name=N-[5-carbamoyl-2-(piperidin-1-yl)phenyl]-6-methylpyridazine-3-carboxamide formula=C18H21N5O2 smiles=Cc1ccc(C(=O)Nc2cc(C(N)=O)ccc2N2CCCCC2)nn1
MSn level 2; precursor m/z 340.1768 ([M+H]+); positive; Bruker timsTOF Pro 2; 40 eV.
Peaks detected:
93.046 / 3
95.061 / 17
121.040 / 19
123.056 / 3
135.056 / 7
147.056 / 6
162.067 / 10
173.108 / 5
178.062 / 11
190.062 / 54
201.103 / 12
203.118 / 4
214.098 / 4
216.112 / 2
218.130 / 3
229.098 / 100
246.124 / 34
267.088 / 3
305.140 / 3
323.151 / 17
CCS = 186.2
